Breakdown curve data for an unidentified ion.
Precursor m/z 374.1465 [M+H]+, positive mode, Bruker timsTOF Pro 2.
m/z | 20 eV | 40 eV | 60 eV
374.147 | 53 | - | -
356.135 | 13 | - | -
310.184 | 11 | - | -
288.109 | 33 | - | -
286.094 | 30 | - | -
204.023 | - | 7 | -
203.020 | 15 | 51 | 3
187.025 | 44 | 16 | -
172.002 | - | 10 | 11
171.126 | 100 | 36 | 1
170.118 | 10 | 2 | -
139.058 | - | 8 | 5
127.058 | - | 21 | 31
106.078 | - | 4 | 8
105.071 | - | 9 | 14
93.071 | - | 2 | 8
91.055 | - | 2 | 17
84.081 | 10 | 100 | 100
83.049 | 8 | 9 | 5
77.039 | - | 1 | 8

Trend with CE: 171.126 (C9H17NO2+) dominant early, 84.081 (C5H10N+) dominant late.
- Molecular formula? C17H27NO4S2
- Can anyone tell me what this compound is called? 9-[(5-tert-butylthiophen-2-yl)sulfonyl]-7,7-dimethyl-2,6-dioxa-9-azaspiro[4.5]decane
- In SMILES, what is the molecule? CC1(C)CN(S(=O)(=O)c2ccc(C(C)(C)C)s2)CC2(CCOC2)O1
